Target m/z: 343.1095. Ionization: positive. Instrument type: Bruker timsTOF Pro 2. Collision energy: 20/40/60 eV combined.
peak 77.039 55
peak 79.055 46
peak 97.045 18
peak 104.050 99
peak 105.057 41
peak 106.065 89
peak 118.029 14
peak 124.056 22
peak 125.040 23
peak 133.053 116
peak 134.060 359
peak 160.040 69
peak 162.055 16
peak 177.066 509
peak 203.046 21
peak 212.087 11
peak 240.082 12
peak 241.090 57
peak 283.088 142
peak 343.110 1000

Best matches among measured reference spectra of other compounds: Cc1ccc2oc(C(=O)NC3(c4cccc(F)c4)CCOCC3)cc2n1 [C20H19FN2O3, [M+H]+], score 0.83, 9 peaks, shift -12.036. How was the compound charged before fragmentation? [M+H]+. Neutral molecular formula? C18H15FN2O4. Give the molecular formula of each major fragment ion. 283.088 C16H12FN2O2+, 177.066 C9H9N2O2+, 134.060 C8H8NO+. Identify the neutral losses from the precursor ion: C2H4O2 (acetic acid) to 283.088. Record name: 3-(4-fluorophenyl)-3-({5-methylfuro[3,2-b]pyridin-2-yl}formamido)propanoic acid. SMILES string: Cc1ccc2oc(C(=O)NC(CC(=O)O)c3ccc(F)cc3)cc2n1.
